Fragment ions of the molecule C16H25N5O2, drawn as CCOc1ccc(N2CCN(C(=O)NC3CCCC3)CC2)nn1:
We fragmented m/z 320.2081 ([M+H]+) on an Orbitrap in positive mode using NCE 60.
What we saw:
[67.0539 <2> <C5H7+> / 69.0695 <5> <C5H9+> / 70.0648 <10> <C4H8N+> / 80.0128 <7> <C4H2NO+> / 97.0393 <5> <C4H5N2O+> / 108.0551 <4> <C5H6N3+> / 112.0501 <3> / 136.0504 <3> <C6H6N3O+> / 138.0658 <100> <C6H8N3O+> / 164.0816 <16> <C8H10N3O+> / 166.0971 <7> <C8H12N3O+> / 179.0562 <2> / 181.1082 <5> <C8H13N4O+> / 209.1397 <3> <C10H17N4O+>]
